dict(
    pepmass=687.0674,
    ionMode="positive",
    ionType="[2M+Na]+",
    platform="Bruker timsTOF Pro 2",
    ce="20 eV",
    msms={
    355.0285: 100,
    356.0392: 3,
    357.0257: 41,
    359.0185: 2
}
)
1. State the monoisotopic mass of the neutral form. 332.0386
2. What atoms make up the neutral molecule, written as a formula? C16H13ClN2O2S
3. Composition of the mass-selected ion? C32H26Cl2N4NaO4S2+
